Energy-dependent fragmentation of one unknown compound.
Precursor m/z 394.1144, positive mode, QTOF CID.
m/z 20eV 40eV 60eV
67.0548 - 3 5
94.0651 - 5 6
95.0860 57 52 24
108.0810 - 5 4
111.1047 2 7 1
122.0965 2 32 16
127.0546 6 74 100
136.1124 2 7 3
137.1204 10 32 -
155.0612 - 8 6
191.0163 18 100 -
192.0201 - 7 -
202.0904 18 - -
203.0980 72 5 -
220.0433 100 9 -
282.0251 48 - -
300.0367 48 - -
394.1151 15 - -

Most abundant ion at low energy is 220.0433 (C11H10NO2S+); at high energy it is 127.0546 (C10H7+).
Fragmented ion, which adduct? [M+H]+. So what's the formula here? C19H23NO4S2. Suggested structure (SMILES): O=S(=O)(c1ccc2ccccc2c1)N1CCS(=O)(=O)C2(CCCCC2)C1.
